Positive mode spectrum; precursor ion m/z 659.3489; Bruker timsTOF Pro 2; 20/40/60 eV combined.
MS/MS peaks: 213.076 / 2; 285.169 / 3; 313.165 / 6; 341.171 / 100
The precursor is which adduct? [2M+Na]+
Neutral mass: 318.1804
From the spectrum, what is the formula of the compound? C15H22N6O2
Which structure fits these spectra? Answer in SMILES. COCCC1(C)CN(C(=O)c2nnn(-c3ccn(C)n3)c2C)C1
